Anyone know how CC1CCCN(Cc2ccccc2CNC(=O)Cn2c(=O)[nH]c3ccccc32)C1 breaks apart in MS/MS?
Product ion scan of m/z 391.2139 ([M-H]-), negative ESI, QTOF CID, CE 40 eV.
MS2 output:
117.0455 (9, C7H5N2-), 132.0327 (3, C7H4N2O-), 133.0413 (19, C7H5N2O-), 145.0411 (100, C8H5N2O-), 147.0569 (30, C8H7N2O-), 173.0361 (31, C9H5N2O2-), 190.0618 (4, C9H8N3O2-), 391.2162 (27, C23H27N4O2-)
Ion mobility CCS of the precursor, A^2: 193.7
